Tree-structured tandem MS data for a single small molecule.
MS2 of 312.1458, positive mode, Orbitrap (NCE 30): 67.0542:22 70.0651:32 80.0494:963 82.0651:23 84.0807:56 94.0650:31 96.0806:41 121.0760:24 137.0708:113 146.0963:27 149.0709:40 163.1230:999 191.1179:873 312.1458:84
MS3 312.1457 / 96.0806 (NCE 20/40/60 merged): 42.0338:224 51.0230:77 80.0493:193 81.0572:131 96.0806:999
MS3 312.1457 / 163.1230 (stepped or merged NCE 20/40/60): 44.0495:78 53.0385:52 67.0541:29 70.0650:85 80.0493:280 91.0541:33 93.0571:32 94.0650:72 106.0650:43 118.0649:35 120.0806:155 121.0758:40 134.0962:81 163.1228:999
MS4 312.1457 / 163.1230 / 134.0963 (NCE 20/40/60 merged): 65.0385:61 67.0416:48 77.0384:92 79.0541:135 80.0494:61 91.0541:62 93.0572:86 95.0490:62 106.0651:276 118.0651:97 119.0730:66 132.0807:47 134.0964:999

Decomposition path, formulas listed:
C16H18N5O2+, minus C10H8N4O2 gives C6H10N+
C16H18N5O2+, minus C6H3N3O2 gives C10H15N2+, minus CH3N gives C9H12N+
What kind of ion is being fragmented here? [M+H]+
From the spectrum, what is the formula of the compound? C16H17N5O2
Give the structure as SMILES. N#Cc1nccnc1OC1CCCN(C(=O)Cn2cccc2)C1
